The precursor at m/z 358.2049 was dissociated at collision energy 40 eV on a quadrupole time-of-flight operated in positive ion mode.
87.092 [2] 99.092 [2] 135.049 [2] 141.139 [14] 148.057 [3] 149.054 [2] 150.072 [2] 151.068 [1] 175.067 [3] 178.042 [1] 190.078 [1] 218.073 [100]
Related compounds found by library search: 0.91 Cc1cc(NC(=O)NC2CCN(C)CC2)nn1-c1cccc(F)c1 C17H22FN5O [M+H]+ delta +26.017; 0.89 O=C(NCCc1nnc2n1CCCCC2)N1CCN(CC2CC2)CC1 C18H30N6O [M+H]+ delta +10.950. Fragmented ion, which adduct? [M+H]+. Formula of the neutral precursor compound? C19H24FN5O. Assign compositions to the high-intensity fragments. 218.073 C11H9FN3O+; 141.139 C8H17N2+. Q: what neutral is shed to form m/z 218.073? C8H16N2. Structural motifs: tertiary amine, urea, benzene ring, piperazine, pyrazole, aryl fluoride. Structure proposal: N1(CC2CC2)CCN(C(=O)Nc2cc(C)n(-c3cccc(F)c3)n2)CC1.
